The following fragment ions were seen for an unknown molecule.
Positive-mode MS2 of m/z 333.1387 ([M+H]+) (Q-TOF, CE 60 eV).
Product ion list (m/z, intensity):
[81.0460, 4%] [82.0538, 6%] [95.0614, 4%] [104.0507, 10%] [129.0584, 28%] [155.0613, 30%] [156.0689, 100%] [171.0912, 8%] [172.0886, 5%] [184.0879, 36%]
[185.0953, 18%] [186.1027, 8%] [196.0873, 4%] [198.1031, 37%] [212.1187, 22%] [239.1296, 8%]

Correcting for [M+H]+, the parent compound comes out at 333.1387 - 1.0073 = 332.1314 Da.
Candidate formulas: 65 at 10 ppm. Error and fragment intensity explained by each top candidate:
C14H14F2N8 +1.4 ppm, 100%
C11H15F3N8O -2.0 ppm, 100%
C16H20N4O2S +2.2 ppm, 100%
C21H17FN2O -3.2 ppm, 100%
Tie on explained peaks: C16H20N4O2S vs C14H14F2N8. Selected C16H20N4O2S at +2.2 ppm, RDBE 9.
Subformula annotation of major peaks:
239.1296 C14H15N4+, loss of C2H6O2S
212.1187 C13H14N3+, loss of C3H7NO2S
198.1031 C12H12N3+, loss of C4H9NO2S
186.1027 C11H12N3+, loss of C5H9NO2S
184.0879 C11H10N3+, loss of C5H11NO2S
172.0886 C10H10N3+, loss of C6H11NO2S
156.0689 C10H8N2+, loss of C6H13N2O2S
155.0613 C10H7N2+, loss of C6H14N2O2S
82.0538 C4H6N2+, loss of C12H15N2O2S
Q: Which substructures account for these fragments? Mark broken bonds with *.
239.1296 *N1CCN(c2ccnc(-c3ccccc3)n2)CC1
172.0886 *N(*)c1ccnc(-c2ccccc2)n1
156.0689 *c1ccnc(-c2ccccc2)n1
155.0613 *c1ccnc(-c2ccccc2)n1
Structure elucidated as CCS(=O)(=O)N1CCN(c2ccnc(-c3ccccc3)n2)CC1; its formula is C16H20N4O2S.
